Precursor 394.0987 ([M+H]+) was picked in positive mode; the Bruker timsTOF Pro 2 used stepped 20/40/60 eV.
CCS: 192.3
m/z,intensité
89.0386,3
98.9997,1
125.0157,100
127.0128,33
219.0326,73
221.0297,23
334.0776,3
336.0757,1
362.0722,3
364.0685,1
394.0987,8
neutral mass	393.0914
candidate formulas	C18H20ClN3O3S (+0.1 ppm), C14H23Cl2F2NO5 (-1.8 ppm), C11H26Cl2N5O2PS (-1.9 ppm), C14H21F5NO2PS (-9.3 ppm); 165 CHNOPSFCl formulas within 10 ppm
formula	C18H20ClN3O3S
precursor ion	C18H21ClN3O3S+
smiles	COC(=O)C1(NC(=O)c2cnn(Cc3ccccc3Cl)c2)CCSCC1
